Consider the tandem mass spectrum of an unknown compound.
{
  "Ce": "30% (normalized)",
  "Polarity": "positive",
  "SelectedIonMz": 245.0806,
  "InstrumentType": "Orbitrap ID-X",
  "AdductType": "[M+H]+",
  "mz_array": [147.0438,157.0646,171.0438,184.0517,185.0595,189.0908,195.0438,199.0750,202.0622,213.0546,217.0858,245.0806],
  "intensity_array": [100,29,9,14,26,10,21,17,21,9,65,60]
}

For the [M+H]+ case the neutral comes to 245.0806 - 1.0073 = 244.0733 Da.
Candidates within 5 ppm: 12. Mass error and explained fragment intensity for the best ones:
C12H14F2OS -0.1 ppm, 29%
C14H12O4 -1.0 ppm, 94%
C6H14ClFN4O3 -2.1 ppm, 59%
C8H13N4O3P +3.3 ppm, 62%
C7H18ClN2O3P -4.2 ppm, 31%
The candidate C14H12O4 wins on explained fragment intensity; error -1.0 ppm, RDBE 9.
Working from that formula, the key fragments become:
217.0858 C13H13O3+, loss of carbon monoxide (CO)
202.0622 C12H10O3+, loss of C2H3O
199.0750 C13H11O2+, loss of CH2O2
195.0438 C13H7O2+, loss of CH6O2
185.0595 C12H9O2+, loss of C2H4O2
Substructures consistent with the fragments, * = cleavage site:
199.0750 *c1ccc(C=Cc2cc(*)cc(=O)o2)cc1
195.0438 *c1ccc(C=Cc2cc(*)cc(=O)o2)cc1
The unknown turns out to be 6-[2-(4-Hydroxyphenyl)ethenyl]-4-methoxypyran-2-one; its formula is C14H12O4 and its SMILES is COc1cc(C=Cc2ccc(O)cc2)oc(=O)c1.
NP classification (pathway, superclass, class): Shikimates and Phenylpropanoids > Styrylpyrones
